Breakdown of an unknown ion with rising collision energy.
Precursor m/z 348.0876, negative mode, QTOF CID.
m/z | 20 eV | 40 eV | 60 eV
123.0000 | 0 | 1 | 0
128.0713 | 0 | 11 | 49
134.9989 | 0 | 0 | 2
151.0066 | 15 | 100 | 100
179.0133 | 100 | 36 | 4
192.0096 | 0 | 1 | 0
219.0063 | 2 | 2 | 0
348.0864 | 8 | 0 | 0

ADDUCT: [M-H]-
FRAGMENTS: 179.0133 C7H4ClN4-; 128.0713 C6H10NO2-
FORMULA: C15H16ClN5O3
SMILES: O=C(O)C1CCCCN1C(=O)Cn1nnc(-c2ccc(Cl)cc2)n1
